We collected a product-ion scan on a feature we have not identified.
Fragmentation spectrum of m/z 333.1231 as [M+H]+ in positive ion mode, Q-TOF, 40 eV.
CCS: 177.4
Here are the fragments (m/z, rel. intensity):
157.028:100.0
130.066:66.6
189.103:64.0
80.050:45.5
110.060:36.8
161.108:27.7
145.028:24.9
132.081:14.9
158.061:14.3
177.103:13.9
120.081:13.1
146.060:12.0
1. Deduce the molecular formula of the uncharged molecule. C15H17ClN6O
2. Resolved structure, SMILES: CN1C(=O)CC(CNc2ncnc(N)c2Cl)C1c1ccncc1
3. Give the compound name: (4S,5R)-4-{[(6-amino-5-chloropyrimidin-4-yl)amino]methyl}-1-methyl-5-(pyridin-4-yl)pyrrolidin-2-one
